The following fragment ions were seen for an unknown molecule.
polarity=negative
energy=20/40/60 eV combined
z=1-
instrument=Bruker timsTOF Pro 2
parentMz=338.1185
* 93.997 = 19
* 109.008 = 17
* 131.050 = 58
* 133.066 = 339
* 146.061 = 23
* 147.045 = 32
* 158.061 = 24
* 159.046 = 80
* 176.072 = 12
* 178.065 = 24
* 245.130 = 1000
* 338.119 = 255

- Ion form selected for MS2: [M-H]-
- Which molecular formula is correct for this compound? C15H21N3O4S
- Output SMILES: CNS(=O)(=O)N1CCN(C(=O)C2COc3ccccc3C2)CC1
- Which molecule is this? 4-(3,4-dihydro-2H-1-benzopyran-3-carbonyl)-N-methylpiperazine-1-sulfonamide
